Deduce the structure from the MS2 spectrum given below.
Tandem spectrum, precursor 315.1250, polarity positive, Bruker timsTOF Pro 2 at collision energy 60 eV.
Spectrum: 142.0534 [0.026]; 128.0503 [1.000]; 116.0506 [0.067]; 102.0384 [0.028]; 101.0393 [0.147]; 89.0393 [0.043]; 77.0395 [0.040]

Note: [M+H]+ assumed; M = 315.1250 - 1.0073 = 314.1177 Da.
The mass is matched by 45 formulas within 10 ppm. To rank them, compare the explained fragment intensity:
C19H14N4O +3.1 ppm, 98%
C14H14F4N4 +7.2 ppm, 98%
C12H11FN10 +8.0 ppm, 98%
The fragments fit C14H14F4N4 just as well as C19H14N4O, but the true formula is C19H14N4O (+3.1 ppm, RDBE 15).
Peak-by-peak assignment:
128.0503 C9H6N+, loss of C10H9N3O
77.0395 C6H5+, loss of C13H10N4O; phenyl
Possible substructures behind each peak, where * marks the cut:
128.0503 *c1ccc2ccccc2n1
77.0395 *c1cccc(*)c1
Best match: c1cccc2ccc(C(=O)Nc3cccc(-c4ccn[nH]4)c3)nc12 [C19H14N4O]
